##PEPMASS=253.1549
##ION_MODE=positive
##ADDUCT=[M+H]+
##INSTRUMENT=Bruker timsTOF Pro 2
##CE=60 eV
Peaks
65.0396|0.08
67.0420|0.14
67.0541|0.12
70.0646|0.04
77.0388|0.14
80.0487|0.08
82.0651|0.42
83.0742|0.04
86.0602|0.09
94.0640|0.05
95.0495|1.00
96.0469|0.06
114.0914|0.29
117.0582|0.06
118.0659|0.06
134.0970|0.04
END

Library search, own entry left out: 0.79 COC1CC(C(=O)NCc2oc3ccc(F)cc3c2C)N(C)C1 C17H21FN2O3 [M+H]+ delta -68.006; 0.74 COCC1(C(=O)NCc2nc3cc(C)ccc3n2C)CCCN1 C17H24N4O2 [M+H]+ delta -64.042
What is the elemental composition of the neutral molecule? C13H20N2O3
Assign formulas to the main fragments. 114.0914 C6H12NO+, 95.0495 C6H7O+, 82.0651 C5H8N+
Sum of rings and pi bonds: 5
Functional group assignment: amide; methoxy; tertiary amine; pyrrolidine; furan
Compound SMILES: COCC1(C(N)=O)CCCN1Cc1occc1C
